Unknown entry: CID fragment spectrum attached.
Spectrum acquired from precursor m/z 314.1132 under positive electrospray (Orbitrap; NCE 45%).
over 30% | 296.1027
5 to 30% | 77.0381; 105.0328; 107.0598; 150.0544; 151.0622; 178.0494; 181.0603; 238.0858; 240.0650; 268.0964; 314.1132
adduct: [M+H]+
neutral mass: 313.1063
precursor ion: C16H16N3O4+
fragments: 296.1027 C16H14N3O3+; 150.0544 C8H8NO2+; 77.0381 C6H5+
neutral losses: H2O (water) to 296.1027
diagnostic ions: 77.0381 = phenyl
formula: C16H15N3O4
rdbe: 11
groups: amide; benzene ring
smiles: O=C(Nc1ccc2c(c1)OCCO2)c1cc2c(nn1)CCOC2
